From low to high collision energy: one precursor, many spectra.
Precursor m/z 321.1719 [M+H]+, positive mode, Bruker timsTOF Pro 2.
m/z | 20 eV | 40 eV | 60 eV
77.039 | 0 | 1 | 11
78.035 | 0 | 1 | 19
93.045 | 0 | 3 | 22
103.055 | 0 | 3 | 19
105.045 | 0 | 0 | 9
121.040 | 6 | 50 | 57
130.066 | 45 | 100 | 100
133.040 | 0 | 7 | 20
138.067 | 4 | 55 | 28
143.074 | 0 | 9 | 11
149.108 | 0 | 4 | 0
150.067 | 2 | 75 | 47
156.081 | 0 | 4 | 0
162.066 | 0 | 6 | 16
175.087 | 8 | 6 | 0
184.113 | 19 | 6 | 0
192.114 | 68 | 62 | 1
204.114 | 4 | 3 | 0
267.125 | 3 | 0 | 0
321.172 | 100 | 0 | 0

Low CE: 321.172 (C19H21N4O+) most intense. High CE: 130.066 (C9H8N+) most intense.
{"formula": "C19H20N4O", "smiles": "O=C(NCc1cc2ccccc2[nH]1)c1ccc(NCC2CC2)nc1"}
